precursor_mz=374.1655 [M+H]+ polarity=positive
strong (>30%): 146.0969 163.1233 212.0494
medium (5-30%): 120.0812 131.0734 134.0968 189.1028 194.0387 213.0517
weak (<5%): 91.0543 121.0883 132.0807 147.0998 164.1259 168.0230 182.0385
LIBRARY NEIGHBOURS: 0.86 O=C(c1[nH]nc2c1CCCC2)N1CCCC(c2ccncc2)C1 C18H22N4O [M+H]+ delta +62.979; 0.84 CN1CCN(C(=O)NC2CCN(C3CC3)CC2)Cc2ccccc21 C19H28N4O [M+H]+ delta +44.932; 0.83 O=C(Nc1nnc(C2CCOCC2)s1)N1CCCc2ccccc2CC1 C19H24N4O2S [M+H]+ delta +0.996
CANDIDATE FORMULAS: C13H27NO11 (-0.5 ppm), C18H23N5O2S (+2.6 ppm), C25H24ClN (-4.0 ppm), C13H21F2N9S (-7.1 ppm), C15H24F5N3S (-7.7 ppm); 74 CHNOPSFCl formulas within 10 ppm
FORMULA: C18H23N5O2S
FRAGMENTS: 163.1233 C10H15N2+, 146.0969 C10H12N+, 134.0968 C9H12N+
GROUPS: aniline nitrogen; urea; benzene ring
SMILES: CN1CCN(C(=O)Nc2nnc(C3CCOCC3)s2)Cc2ccccc21
INSTRUMENT: Bruker timsTOF Pro 2
COLLISION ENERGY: 40 eV
CCS: 190.2
